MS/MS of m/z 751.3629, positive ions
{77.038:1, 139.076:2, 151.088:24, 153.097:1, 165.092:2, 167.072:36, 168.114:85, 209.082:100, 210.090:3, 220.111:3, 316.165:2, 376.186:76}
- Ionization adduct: [2M+H]+
- So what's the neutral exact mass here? 375.1794
- What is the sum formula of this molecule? C19H25N3O5
- Give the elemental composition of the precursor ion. C38H51N6O10+
- Putative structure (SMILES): N(C(=O)c1cc(C(C)(C)C)n[nH]1)C(CC(=O)O)c1ccc(OC)c(OC)c1
- Instrument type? Bruker timsTOF Pro 2
- Which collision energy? 20/40/60 eV combined
- CCS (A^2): 286.6
